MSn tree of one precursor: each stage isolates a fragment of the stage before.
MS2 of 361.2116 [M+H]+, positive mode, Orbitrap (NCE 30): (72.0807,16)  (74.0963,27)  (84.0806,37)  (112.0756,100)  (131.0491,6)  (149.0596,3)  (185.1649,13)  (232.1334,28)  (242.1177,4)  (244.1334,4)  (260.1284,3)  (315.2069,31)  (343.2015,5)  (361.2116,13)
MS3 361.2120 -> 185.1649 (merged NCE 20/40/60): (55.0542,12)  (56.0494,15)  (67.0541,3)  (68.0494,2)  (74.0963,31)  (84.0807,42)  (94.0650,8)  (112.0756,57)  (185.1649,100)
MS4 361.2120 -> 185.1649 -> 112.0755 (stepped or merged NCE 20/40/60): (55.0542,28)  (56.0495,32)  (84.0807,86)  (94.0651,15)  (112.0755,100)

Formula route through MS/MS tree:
C20H29N2O4+ -(C10H8O3)-> C10H21N2O+ -(C4H11N)-> C6H10NO+
- Based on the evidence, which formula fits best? C20H28N2O4
- Resolved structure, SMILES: CC(C)N(C)C(=O)C1CCN(C(=O)CCc2ccc(C(=O)O)cc2)CC1
